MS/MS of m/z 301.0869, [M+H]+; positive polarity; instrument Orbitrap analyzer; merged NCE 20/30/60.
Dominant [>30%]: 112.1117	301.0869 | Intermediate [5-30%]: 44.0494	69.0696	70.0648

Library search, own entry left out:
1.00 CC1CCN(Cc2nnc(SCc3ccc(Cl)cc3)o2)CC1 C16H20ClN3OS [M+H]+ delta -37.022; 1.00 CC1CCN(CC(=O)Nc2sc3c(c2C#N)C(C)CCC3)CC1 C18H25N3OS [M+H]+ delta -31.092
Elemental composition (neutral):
C14H18Cl2N2O
What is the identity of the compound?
N-(3,5-dichlorophenyl)-2-(4-methylpiperidin-1-yl)acetamide
Report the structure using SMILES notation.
CC1CCN(CC(=O)Nc2cc(Cl)cc(Cl)c2)CC1
